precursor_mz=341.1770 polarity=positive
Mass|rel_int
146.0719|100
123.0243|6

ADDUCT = [M+H]+
FORMULA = C19H21FN4O
GROUPS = amide; benzene ring; pyridine; imidazole; aryl fluoride
SMILES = c1ccc(F)c(C(=O)NCCc2nc3cccnc3n2CC(C)C)c1
NAME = 2-FLUORO-N-{2-[3-(2-METHYLPROPYL)-3H-IMIDAZO[4,5-B]PYRIDIN-2-YL]ETHYL}BENZAMIDE
INSTRUMENT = Orbitrap ID-X
COLLISION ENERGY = 60% (normalized)
